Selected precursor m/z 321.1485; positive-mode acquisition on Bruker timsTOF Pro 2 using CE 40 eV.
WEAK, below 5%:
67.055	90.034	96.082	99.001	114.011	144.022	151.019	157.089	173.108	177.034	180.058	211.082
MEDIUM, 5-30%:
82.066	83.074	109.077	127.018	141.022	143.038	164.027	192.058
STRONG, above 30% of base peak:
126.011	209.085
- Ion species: [M+H]+
- Determine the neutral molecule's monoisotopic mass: 320.1404
- Precursor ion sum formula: C16H22ClN4O+
- Interpreted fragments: 209.085 C11H14ClN2+; 192.058 C11H11ClN+; 126.011 C6H5ClN+
- Label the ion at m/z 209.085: C11H14ClN2+
- Neutral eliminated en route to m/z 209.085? C5H8N2O
- Predicted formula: C16H21ClN4O
- Unsaturation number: 8
- Which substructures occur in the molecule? secondary amine; pyridine; aryl chloride
- In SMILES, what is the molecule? CC(C)c1nc(C2(NCc3cc(Cl)ccn3)CCCC2)no1
